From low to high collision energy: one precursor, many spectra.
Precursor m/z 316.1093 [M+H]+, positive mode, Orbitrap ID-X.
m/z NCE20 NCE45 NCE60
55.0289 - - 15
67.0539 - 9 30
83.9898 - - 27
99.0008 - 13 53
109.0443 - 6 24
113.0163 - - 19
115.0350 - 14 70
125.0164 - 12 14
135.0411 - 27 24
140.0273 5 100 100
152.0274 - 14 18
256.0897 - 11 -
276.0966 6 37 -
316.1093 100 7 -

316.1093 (C14H17F3N3S+) dominates at low energy and 140.0273 (C5H6N3S+) at high energy.
FRAGMENTS	276.0966 C14H15FN3S+; 256.0897 C14H14N3S+; 152.0274 C6H6N3S+; 140.0273 C5H6N3S+; 135.0411 C6H6F3+; 125.0164 C5H5N2S+; 115.0350 C6H5F2+; 113.0163 C4H5N2S+
FORMULA	C14H16F3N3S
SMILES	Cc1nsc(N2CCC(C(F)(F)F)C3(CCC3)C2)c1C#N
